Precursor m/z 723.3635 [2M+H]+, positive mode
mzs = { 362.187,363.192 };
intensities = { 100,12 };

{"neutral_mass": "361.1790", "formula": "C22H23N3O2", "fragments": "362.187 C22H24N3O2+", "instrument": "Bruker timsTOF Pro 2", "collision_energy": "40 eV", "ccs": "286.7"}
